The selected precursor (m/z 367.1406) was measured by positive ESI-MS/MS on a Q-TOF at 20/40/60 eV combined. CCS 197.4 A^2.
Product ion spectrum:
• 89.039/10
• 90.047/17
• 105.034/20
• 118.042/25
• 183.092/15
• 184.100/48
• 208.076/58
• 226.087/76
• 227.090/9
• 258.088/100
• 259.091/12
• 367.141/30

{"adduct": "[M+H]+", "formula": "C19H18N4O4", "groups": "amide, phenol, nitro, benzene ring, pyrazole", "smiles": "c1cccc(NC(=O)c2ccc(Cn3nc(C)c([N+](=O)[O-])c3C)cc2)c1O"}
